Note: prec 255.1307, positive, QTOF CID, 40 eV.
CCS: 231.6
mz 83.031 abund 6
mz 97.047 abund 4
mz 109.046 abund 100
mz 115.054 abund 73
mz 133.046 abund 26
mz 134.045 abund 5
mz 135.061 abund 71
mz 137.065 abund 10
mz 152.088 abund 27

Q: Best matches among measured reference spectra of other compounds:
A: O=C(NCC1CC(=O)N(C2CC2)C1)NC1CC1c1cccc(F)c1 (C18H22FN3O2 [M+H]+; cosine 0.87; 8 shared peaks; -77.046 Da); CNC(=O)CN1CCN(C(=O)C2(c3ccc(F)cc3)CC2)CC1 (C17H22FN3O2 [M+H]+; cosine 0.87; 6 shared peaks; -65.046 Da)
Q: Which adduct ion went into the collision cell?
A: [M+H]+
Q: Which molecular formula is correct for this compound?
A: C13H16F2N2O
Q: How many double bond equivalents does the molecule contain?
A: 6
Q: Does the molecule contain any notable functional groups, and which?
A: urea, benzene ring, aryl fluoride
Q: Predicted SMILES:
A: O=C(NCCCF)NC1CC1c1cccc(F)c1
Q: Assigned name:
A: 1-[(1R,2S)-2-(3-fluorophenyl)cyclopropyl]-3-(3-fluoropropyl)urea
